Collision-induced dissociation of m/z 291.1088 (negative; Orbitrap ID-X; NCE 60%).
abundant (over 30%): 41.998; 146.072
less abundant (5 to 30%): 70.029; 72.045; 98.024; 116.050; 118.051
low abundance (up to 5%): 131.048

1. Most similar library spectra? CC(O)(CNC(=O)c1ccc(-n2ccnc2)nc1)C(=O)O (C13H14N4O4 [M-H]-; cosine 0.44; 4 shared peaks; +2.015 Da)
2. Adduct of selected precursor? [M-H]-
3. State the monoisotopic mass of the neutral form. 292.1172
4. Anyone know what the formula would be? C13H16N4O4
5. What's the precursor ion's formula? C13H15N4O4-
6. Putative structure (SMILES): c1(C(=O)NCC(C)(O)C(=O)O)cnc2cc(C)nn2c1C
